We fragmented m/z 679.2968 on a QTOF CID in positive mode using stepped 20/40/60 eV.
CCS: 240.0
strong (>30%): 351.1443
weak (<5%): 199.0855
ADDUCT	[2M+Na]+
NEUTRAL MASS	328.1535
FORMULA	C17H20N4O3
PRECURSOR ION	C34H40N8NaO6+
SMILES	CC(=O)N1CCc2cc(NC(C)C(=O)Nc3cc(C)on3)ccc21
